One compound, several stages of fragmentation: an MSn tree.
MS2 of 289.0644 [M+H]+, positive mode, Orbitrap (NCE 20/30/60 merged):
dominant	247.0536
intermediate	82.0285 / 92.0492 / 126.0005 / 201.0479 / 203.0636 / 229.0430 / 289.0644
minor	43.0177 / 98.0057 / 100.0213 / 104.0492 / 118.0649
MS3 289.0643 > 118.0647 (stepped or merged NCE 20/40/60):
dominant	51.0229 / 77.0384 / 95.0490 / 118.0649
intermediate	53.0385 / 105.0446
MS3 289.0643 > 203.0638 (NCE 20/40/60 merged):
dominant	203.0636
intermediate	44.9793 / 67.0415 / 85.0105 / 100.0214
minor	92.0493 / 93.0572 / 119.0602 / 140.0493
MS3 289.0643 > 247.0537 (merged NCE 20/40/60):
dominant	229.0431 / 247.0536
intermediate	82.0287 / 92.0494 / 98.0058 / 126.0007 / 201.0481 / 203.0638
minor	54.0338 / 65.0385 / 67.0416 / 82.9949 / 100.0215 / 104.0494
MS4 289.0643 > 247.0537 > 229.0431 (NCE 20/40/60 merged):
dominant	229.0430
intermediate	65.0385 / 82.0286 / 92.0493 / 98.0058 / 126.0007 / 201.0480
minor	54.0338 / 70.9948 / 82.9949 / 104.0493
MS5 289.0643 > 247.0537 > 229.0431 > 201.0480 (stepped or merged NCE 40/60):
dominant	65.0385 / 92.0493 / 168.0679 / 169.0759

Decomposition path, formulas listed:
C14H13N2O3S+ -(C6H5NO3S)-> C8H8N+
C14H13N2O3S+ -(C3H2O3)-> C11H11N2S+
C14H13N2O3S+ -(C2H2O)-> C12H11N2O2S+ -(H2O)-> C12H9N2OS+ -(CO)-> C11H9N2S+
1. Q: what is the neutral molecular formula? C14H12N2O3S
2. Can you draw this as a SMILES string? CC(=O)N(c1ccccc1)c1nc(C=CC(=O)O)cs1
